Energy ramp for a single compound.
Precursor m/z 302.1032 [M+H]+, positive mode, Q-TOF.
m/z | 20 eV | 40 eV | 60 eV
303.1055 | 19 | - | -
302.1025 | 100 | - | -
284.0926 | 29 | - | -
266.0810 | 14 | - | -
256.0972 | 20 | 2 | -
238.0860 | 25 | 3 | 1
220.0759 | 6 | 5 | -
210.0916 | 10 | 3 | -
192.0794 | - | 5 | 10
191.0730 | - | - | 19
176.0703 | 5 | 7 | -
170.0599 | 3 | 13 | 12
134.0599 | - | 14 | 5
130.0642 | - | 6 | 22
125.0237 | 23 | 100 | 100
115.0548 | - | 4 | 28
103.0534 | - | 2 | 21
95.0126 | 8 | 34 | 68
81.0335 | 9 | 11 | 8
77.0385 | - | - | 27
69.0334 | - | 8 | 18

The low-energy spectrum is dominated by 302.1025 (C16H16NO5+), the high-energy spectrum by 125.0237 (C6H5O3+).
FRAGMENTS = 284.0926 C16H14NO4+; 266.0810 C16H12NO3+; 256.0972 C15H14NO3+; 238.0860 C15H12NO2+; 210.0916 C14H12NO+; 191.0730 C14H9N+; 170.0599 C11H8NO+; 134.0599 C8H8NO+
FORMULA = C16H15NO5
NAME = rac-(1R,2R)-2-{4-[5-(hydroxymethyl)furan-3-amido]phenyl}cyclopropane-1-carboxylic acid
SMILES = c1(C2CC2C(=O)O)ccc(NC(=O)c2coc(CO)c2)cc1
